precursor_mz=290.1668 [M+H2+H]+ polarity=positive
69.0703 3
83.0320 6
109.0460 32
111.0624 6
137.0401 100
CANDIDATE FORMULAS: C18H22ClN (-0.7 ppm), C16H18FN3O (+1.7 ppm), C10H20F3N3O3 (-6.3 ppm); 17 CHNOPSFCl formulas within 10 ppm
FORMULA: C16H18FN3O
FRAGMENTS: 137.0401 C8H6FO+, 111.0624 C7H8F+, 109.0460 C7H6F+
SMILES: Cc1ccc(F)cc1C(=O)N1CCCC(n2cccn2)C1
INSTRUMENT: Bruker timsTOF Pro 2
COLLISION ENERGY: 40 eV
CCS: 166.0
